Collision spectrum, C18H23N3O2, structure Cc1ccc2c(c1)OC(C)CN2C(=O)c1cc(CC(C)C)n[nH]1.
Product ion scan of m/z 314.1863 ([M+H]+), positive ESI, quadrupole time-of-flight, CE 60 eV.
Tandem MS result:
strong (>30%): 151.087 108.032 80.037
medium (5-30%): 134.060
weak (<5%): 79.029 121.040 77.039 67.030 82.066
